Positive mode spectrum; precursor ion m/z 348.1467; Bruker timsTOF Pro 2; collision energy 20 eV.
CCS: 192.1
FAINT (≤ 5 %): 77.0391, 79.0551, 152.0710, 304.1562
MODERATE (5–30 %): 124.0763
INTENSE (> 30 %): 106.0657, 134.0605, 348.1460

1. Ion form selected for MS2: [M+H]+
2. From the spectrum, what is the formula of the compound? C19H17N5O2
3. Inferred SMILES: c1(C)c[nH]c(=O)n1-c1cccc(-c2noc(-c3ncc(C)cc3C)n2)c1
